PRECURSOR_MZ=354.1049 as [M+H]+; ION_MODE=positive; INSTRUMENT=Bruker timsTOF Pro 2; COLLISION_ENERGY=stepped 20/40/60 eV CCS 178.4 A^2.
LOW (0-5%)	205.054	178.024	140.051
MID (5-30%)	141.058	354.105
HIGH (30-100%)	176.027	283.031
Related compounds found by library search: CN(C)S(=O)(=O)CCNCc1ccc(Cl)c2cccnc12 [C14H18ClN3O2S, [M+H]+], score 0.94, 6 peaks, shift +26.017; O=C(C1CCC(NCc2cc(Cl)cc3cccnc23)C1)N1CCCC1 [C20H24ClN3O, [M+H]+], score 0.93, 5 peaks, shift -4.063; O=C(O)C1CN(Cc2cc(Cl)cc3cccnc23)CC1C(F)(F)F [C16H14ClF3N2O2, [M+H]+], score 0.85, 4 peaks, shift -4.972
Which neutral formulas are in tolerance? C16H20ClN3O2S (+3.3 ppm), C12H10F3N9O (+4.5 ppm), C12H19NO11 (+5.1 ppm), C14H19F3NO4P (-7.8 ppm); 96 CHNOPSFCl formulas within 10 ppm
From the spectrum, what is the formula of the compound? C16H20ClN3O2S
Precursor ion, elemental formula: C16H21ClN3O2S+
Key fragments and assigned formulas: 283.031 C12H12ClN2O2S+; 205.054 C11H10ClN2+; 141.058 C10H7N+
Which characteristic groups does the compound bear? secondary amine; sulfonamide; benzene ring; pyridine; pyrrolidine; aryl chloride
Canonical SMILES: C1CCN(S(=O)(=O)CCNCc2ccc(Cl)c3cccnc23)C1
